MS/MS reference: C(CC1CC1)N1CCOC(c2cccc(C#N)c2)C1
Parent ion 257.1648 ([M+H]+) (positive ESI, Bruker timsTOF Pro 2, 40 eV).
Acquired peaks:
above 30% of base peak: [103.0550 [C8H7+], 116.0500 [C8H6N+], 128.0508 [C9H6N+], 130.0659 [C9H8N+], 143.0610 [C9H7N2+], 155.0612 [C10H7N2+], 171.0922 [C11H11N2+], 201.1032 [C12H13N2O+]]
5-30%: [115.0548 [C9H7+], 117.0707 [C9H9+], 127.0551 [C10H7+], 142.0531 [C9H6N2+], 142.0658 [C10H8N+], 144.0817 [C10H10N+], 145.0770 [C9H9N2+], 154.0659 [C11H8N+], 156.0683 [C10H8N2+], 157.0767 [C10H9N2+], 169.0764 [C11H9N2+], 189.1032 [C11H13N2O+]]
